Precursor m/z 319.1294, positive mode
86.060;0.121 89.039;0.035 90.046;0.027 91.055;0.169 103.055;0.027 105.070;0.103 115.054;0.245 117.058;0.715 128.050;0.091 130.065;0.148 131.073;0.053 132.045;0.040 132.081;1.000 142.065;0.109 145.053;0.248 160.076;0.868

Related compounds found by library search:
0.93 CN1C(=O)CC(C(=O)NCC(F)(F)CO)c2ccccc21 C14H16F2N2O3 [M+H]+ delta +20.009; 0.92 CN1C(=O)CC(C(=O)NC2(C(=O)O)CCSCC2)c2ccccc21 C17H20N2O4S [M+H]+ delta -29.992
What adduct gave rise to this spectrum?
[M+H]+
Theoretical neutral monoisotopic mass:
318.1216
Which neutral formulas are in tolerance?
C9H24ClN4O4P (-0.8 ppm), C16H18N2O5 (+1.7 ppm), C10H19N6O4P (+5.0 ppm), C11H18F4N2O4 (+5.8 ppm), C9H23N2O8P (+9.2 ppm); 56 CHNOPSFCl formulas within 10 ppm
Formula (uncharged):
C16H18N2O5
Which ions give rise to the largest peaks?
160.076 C10H10NO+, 145.053 C9H7NO+, 132.081 C9H10N+, 130.065 C9H8N+, 117.058 C8H7N+, 115.054 C9H7+, 91.055 C7H7+, 86.060 C4H8NO+
What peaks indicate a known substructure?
91.055 = benzyl/tropylium
Q: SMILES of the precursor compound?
CN1C(=O)CC(C(=O)N2CCOCC2C(=O)O)c2ccccc21
Instrument:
Bruker timsTOF Pro 2
CE:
60 eV
Collision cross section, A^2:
165.1
